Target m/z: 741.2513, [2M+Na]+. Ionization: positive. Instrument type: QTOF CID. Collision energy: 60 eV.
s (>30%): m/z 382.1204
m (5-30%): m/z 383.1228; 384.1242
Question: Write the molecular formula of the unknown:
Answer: C18H21N3O3S
